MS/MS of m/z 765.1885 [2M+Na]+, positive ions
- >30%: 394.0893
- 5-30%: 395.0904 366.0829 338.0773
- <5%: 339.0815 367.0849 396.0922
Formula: C18H12F3N5O
Instrument: Bruker timsTOF Pro 2
Collision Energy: stepped 20/40/60 eV
Ccs: 264.9
